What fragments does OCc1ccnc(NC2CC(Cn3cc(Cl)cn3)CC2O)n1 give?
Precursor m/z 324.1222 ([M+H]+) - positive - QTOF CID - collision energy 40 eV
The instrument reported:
(77.039 : 32) C6H5+ / (79.054 : 100) C6H7+ / (80.048 : 8) C5H6N+ / (81.044 : 35) C4H5N2+ / (84.043 : 10) C4H6NO+ /
(103.006 : 9) C3H4ClN2+ / (108.056 : 38) C5H6N3+ / (121.075 : 13) C7H9N2+ / (126.066 : 43) C5H8N3O+ / (138.065 : 7) C6H8N3O+ /
(138.068 : 7) / (171.079 : 12) / (174.102 : 13) C10H12N3+ / (186.096 : 11) / (204.115 : 78)
CCS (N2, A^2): 173.0
